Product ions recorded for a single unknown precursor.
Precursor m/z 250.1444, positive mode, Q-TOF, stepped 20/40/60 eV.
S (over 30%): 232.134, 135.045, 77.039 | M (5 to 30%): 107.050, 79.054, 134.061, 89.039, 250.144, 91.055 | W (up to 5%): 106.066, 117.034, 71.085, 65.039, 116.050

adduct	[M+H]+
formula	C14H19NO3
groups	carboxylic acid, amide, benzene ring
smiles	CC(C)C(C)C(=O)NCc1cccc(C(=O)O)c1
